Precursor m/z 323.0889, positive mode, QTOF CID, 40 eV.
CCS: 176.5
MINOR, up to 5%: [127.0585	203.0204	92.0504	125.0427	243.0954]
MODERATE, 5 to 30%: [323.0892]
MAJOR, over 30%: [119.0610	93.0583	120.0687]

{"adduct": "[M+H]+", "formula": "C15H18N2O2S2", "smiles": "CC(C)(C)c1ccc(S(=O)(=O)N2CCc3cnccc32)s1"}
